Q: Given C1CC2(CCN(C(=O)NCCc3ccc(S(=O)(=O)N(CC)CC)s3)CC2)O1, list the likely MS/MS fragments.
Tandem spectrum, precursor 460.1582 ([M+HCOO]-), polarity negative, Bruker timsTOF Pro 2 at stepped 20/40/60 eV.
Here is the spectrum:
m/z = 64.971; y = 10; assignment = HO2S- | m/z = 136.043; y = 99; assignment = C4H10NO2S- | m/z = 232.048; y = 100; assignment = C9H14NO2S2- | m/z = 414.147; y = 24 | m/z = 460.160; y = 8
CCS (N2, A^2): 201.6
